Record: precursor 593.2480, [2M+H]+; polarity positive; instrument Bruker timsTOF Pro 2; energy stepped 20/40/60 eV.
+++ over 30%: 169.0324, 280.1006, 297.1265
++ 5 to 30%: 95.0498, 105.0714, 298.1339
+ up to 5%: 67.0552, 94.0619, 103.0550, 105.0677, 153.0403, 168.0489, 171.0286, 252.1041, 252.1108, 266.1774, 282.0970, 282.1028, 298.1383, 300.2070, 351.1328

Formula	C14H20N2O3S
Smiles	CCc1ccc(S(=O)(=O)NC2CCCC2C(N)=O)cc1
